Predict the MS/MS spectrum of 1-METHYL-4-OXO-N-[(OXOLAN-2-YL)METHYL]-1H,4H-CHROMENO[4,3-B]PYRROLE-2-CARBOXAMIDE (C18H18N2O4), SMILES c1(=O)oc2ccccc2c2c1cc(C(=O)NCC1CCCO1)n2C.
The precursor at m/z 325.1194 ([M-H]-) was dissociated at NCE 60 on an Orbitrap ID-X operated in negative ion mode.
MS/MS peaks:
m/z=143.050, relInt=12
m/z=170.060, relInt=90, ann=C11H8NO-
m/z=183.031, relInt=13, ann=C11H5NO2-
m/z=196.039, relInt=16, ann=C12H6NO2-
m/z=197.047, relInt=29, ann=C12H7NO2-
m/z=198.055, relInt=100, ann=C12H8NO2-
